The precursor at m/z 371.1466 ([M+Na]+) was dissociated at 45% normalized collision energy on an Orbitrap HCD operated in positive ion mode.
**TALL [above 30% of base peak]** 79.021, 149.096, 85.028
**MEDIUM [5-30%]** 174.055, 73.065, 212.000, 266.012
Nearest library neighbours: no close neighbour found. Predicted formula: C19H24O6. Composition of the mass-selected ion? C19H24NaO6+. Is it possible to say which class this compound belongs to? Lipids and lipid-like molecules > Steroids and steroid derivatives > Steroid lactones. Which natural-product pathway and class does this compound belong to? Terpenoids > Triterpenoids > Quassinoids. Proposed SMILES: CC1=CC(=O)C(O)C2(C)C1CC(=O)C1(C)C3C(=O)OC(C3C)C(O)C12. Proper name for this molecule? Eurycomalactone.
